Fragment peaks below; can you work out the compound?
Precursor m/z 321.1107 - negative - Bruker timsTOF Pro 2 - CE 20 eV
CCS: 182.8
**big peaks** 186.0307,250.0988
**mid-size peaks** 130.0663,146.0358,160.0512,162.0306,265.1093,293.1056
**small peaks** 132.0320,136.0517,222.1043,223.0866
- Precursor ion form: [M-H]-
- Best-fit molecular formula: C16H14N6O2
- Proposed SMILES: Cc1cccc(-n2cc(C(=O)Nc3cnccc3C(N)=O)nn2)c1
